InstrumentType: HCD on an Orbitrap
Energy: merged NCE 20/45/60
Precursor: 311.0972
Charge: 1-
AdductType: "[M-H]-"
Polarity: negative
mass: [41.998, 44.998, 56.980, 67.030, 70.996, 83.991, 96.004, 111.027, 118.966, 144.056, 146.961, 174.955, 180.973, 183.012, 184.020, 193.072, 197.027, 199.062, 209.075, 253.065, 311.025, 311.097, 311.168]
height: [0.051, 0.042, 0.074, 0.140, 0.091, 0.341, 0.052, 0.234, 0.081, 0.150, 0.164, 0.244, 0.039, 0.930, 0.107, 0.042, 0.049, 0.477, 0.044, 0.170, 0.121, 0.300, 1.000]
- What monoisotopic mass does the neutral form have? 312.1045
- Give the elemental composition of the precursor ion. C16H15N4OS-
- Can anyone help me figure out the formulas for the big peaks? 199.062 C10H7N4O-; 144.056 C8H6N3-; 111.027 C6H7S-
- Which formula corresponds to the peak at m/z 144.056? C8H6N3-
- What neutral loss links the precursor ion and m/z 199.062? C6H8S
- Key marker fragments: 41.998 = cyanate
- What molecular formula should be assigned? C16H16N4OS
- RDB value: 11
- Which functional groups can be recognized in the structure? amide; pyridine; thiophene; imidazole
- Suggested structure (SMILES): c1cc(-n2ccnc2)ncc1CNC(=O)c1cc(C)c(C)s1
